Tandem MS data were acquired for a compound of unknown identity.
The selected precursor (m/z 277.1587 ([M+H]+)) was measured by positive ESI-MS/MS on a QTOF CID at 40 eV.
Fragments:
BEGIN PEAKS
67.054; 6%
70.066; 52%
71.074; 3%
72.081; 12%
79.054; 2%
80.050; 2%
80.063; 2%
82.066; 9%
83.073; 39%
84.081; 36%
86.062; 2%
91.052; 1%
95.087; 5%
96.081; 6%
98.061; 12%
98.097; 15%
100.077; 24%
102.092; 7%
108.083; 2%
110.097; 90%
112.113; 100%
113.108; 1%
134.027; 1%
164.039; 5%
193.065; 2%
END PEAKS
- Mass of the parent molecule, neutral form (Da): 276.1508
- Which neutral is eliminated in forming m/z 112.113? C5H11NO3S
- What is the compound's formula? C12H24N2O3S
- Anyone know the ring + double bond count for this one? 2
- Annotated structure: CC1CN(S(=O)(=O)N2CCCCCCC2)CCO1
- Identify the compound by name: 1-[(2-methylmorpholin-4-yl)sulfonyl]azocane
